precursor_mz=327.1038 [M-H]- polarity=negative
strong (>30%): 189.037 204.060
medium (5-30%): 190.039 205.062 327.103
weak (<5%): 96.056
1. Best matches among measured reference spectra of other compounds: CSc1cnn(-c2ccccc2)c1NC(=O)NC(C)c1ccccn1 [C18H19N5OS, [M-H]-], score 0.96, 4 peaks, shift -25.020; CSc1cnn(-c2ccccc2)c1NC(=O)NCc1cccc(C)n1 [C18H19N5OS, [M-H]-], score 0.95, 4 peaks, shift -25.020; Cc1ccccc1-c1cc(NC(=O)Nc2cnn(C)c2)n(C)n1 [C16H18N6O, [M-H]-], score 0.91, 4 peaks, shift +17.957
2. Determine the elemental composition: C15H16N6OS
3. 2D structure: CSc1cnn(-c2ccccc2)c1NC(=O)Nc1ccn(C)n1
4. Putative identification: 1-(1-methyl-1H-pyrazol-3-yl)-3-[4-(methylsulfanyl)-1-phenyl-1H-pyrazol-5-yl]urea
5. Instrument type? Bruker timsTOF Pro 2
6. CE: 20 eV
7. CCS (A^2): 180.8
